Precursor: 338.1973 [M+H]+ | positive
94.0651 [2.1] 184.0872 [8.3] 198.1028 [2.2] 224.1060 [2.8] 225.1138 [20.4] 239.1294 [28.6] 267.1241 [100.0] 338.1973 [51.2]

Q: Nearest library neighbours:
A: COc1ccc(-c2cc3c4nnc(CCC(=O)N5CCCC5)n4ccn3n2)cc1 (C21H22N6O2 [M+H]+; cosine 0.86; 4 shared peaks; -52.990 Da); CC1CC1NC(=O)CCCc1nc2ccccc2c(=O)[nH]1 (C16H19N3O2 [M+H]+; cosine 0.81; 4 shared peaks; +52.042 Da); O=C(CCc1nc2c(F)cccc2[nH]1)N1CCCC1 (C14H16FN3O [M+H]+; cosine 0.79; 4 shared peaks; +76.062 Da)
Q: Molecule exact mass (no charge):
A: 337.1903
Q: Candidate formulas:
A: C19H23N5O (-0.7 ppm), C16H32FNOS2 (-2.7 ppm), C14H23F4N5 (+3.2 ppm), C18H27NO5 (+3.3 ppm); 11 CHNOPSFCl formulas within 5 ppm
Q: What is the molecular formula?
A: C19H23N5O
Q: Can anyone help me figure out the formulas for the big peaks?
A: 267.1241 C15H15N4O+; 239.1294 C14H15N4+; 225.1138 C13H13N4+; 184.0872 C11H10N3+
Q: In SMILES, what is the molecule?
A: Cc1nc(-c2cccnc2)nc2c1CCC(=O)N2CCN1CCCC1
Q: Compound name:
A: 4-METHYL-2-(PYRIDIN-3-YL)-8-[2-(PYRROLIDIN-1-YL)ETHYL]-5H,6H,7H,8H-PYRIDO[2,3-D]PYRIMIDIN-7-ONE
Q: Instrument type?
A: Orbitrap ID-X
Q: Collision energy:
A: merged NCE 20/30/60
